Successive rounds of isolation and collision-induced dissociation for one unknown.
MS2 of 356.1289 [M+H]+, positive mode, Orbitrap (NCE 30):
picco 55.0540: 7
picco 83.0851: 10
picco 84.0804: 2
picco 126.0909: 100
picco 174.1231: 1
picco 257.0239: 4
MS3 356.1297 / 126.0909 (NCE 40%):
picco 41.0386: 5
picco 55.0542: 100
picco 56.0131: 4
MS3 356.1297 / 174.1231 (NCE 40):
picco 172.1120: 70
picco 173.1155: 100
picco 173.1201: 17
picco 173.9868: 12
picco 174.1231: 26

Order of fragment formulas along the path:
C17H24Cl2N3O+, minus C10H12Cl2N2 gives C7H12NO+
- Anyone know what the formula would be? C17H23Cl2N3O
- What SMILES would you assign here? CC1CCN(C(=O)N2CCN(c3cc(Cl)ccc3Cl)CC2)CC1
